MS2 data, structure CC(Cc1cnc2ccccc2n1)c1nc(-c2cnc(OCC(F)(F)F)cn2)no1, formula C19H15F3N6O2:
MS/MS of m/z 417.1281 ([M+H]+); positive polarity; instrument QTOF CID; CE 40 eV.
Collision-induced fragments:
{"Mz": [171.092, 199.087, 169.077, 197.071, 143.061, 204.039, 129.045, 145.077, 144.069], "I": [100, 10, 10, 9, 6, 4, 3, 3, 2]}
